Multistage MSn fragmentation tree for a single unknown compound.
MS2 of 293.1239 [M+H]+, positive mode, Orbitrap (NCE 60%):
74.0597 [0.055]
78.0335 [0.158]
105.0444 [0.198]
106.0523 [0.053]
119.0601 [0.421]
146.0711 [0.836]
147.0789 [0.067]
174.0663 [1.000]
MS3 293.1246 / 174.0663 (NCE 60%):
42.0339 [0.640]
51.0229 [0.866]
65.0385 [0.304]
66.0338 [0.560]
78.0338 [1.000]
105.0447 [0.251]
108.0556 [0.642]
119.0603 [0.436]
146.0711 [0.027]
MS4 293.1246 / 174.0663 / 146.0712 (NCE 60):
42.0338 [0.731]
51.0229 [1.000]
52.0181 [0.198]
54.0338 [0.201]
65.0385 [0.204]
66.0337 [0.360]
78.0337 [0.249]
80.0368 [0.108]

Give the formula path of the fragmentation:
C13H17N4O4+, minus C4H9NO3 gives C9H8N3O+, minus CO gives C8H8N3+
FORMULA	C13H16N4O4
SMILES	Cc1cc2ncc(C(=O)NCC(C)(O)C(=O)O)c(C)n2n1
